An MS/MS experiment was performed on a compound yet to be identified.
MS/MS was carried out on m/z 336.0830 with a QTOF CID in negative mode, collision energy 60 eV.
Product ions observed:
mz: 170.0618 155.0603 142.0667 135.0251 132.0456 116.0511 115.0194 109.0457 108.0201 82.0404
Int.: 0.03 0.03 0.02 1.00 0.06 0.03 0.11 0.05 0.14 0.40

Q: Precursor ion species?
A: [M-H]-
Q: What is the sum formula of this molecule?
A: C15H16FN3O3S
Q: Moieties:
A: amide; benzene ring; pyrazole; aryl fluoride
Q: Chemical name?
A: N-[1-(1,1-dioxo-1lambda6-thiolan-3-yl)-1H-pyrazol-5-yl]-2-(2-fluorophenyl)acetamide
Q: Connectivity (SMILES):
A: O=C(Cc1ccccc1F)Nc1ccnn1C1CCS(=O)(=O)C1
